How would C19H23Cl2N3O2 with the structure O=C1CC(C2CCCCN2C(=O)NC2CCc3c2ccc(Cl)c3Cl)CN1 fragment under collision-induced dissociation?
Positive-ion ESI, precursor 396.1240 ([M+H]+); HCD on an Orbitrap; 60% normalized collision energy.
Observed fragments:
strong (>30%): 195.113 150.091 152.107 112.076 150.023 184.992 84.081 169.134 149.015
medium (5-30%): 124.112 67.054 115.054
